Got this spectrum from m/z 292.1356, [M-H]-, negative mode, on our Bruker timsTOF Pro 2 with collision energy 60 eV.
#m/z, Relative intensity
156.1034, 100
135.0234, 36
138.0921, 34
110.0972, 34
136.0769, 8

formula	C16H20FNO3
smiles	O=C(O)CCC1CCCCN1C(=O)Cc1ccc(F)cc1
